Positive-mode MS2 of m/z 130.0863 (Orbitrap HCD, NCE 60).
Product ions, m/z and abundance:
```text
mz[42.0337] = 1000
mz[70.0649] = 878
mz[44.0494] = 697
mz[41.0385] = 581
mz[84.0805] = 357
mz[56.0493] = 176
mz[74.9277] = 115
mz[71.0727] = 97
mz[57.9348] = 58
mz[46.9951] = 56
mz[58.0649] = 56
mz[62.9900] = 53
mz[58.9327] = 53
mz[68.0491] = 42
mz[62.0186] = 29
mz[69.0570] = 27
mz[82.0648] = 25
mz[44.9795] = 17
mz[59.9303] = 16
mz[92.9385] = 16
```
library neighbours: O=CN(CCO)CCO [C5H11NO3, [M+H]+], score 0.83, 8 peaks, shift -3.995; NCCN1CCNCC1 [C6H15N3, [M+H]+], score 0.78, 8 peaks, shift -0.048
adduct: [M+H]+
candidate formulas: C6H11NO2 (+0.3 ppm)
formula: C6H11NO2
fragments: 84.0805 C5H10N+, 71.0727 C4H9N+, 70.0649 C4H8N+, 58.0649 C3H8N+, 56.0493 C3H6N+, 44.0494 C2H6N+, 42.0337 C2H4N+, 41.0385 C3H5+
groups: carboxylic acid, tertiary amine
smiles: CN(CC(=O)O)C1CC1
